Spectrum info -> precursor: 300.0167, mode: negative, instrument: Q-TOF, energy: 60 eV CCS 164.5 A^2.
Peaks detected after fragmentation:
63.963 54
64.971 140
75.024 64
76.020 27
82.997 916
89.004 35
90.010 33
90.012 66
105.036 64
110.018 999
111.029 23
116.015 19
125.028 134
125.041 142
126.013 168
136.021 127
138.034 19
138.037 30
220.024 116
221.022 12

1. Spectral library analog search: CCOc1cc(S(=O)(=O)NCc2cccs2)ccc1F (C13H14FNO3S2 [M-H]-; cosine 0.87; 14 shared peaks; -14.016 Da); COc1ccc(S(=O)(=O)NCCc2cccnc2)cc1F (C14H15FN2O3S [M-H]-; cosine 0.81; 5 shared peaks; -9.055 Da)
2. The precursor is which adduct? [M-H]-
3. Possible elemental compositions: C12H12FNO3S2 (-1.0 ppm), C12H4FN5O4 (-2.5 ppm), C10H12ClN5S2 (+5.7 ppm), C10H9FN3O5P (-8.0 ppm); 56 CHNOPSFCl formulas within 10 ppm
4. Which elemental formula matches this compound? C12H12FNO3S2
5. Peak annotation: 125.041 C7H6FO-, 110.018 C6H3FO-, 90.010 C6H2O-, 89.004 C6HO-, 82.997 C4H3S-, 75.024 C6H3-, 64.971 HO2S-, 63.963 O2S-
6. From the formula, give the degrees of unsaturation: 7
7. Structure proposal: O(C)c1cc(S(=O)(=O)NCc2cccs2)ccc1F
